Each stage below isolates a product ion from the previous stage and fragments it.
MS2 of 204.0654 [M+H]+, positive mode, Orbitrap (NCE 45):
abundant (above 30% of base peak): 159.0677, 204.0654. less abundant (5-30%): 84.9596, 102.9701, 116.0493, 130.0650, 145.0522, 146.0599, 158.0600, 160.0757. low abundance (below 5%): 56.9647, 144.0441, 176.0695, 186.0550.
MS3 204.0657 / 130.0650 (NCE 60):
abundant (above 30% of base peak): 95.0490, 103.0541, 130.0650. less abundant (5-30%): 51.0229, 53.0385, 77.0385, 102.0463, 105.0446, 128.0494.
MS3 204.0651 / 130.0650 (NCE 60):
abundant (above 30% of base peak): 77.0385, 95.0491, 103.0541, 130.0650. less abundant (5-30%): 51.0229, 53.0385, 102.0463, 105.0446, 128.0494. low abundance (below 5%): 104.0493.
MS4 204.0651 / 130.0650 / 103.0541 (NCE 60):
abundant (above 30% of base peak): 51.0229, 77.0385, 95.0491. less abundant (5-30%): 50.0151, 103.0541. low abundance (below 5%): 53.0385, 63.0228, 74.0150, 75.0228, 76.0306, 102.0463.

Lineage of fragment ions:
C11H10NO3+, minus C2H2O3 gives C9H8N+, minus CHN gives C8H7+
FORMULA: C11H9NO3
SMILES: O=C(O)Cn1ccc(=O)c2ccccc21
